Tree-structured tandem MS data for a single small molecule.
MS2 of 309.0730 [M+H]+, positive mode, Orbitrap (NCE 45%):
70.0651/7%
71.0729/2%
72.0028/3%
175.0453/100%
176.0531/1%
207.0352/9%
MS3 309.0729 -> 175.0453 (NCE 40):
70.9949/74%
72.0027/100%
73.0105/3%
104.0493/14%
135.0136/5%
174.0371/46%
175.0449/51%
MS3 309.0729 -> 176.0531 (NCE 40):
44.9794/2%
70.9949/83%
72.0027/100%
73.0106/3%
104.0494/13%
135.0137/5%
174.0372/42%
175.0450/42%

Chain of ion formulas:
C14H17N2O2S2+ -(C4H8NO2S)-> C10H9NS+
C14H17N2O2S2+ -(C4H7NO2S)-> C10H10NS+
1. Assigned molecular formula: C14H16N2O2S2
2. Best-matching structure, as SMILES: CC1(NS(=O)(=O)c2ccc(-c3nc(C)cs3)cc2)CC1
